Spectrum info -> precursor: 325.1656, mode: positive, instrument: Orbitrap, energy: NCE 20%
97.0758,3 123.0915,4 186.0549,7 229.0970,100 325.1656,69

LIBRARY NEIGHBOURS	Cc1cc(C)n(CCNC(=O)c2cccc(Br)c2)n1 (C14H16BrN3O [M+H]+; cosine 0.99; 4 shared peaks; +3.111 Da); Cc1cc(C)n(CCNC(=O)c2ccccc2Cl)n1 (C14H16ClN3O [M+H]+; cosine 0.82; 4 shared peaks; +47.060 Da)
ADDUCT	[M+H]+
NEUTRAL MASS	324.1586
CANDIDATE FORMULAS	C18H20N4O2 (-0.9 ppm), C13H21ClN8 (+1.7 ppm), C13H23F3N4S (-3.8 ppm), C15H26F2O3S (+3.9 ppm), C12H26Cl2N6 (-3.9 ppm); 18 CHNOPSFCl formulas within 5 ppm
FORMULA	C18H20N4O2
GROUPS	amide, methoxy, benzene ring, pyridine, pyrazole
SMILES	COc1ccc2nccc(C(=O)NCCn3nc(C)cc3C)c2c1
